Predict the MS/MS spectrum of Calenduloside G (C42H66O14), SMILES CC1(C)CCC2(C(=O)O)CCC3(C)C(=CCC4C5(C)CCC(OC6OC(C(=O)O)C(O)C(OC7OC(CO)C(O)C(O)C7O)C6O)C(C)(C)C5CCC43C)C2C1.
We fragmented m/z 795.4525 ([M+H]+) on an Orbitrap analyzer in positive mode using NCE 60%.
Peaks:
	m=85.028 h=77
	m=91.039 h=60
	m=95.013 h=57
	m=95.085 h=89
	m=107.085 h=67
	m=121.101 h=66
	m=141.018 h=100
	m=201.164 h=58
